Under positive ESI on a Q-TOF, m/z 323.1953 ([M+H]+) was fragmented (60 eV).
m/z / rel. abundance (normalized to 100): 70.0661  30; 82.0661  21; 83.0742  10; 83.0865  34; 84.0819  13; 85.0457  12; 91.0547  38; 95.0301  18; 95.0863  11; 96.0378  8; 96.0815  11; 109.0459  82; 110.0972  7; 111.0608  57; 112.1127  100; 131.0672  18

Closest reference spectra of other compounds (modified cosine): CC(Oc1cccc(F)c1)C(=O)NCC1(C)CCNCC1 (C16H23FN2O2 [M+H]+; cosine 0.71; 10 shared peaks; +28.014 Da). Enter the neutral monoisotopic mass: 322.1868. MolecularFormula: C15H25F3N2O2. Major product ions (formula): 131.0672 C7H9F2+; 112.1127 C7H14N+; 111.0608 C7H8F+; 91.0547 C7H7+; 84.0819 C5H10N+; 83.0865 C6H11+; 82.0661 C5H8N+; 70.0661 C4H8N+. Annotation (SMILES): C(F)(F)(F)C(NC(=O)N1CCC(C(C)O)CC1)C1CCCC1.
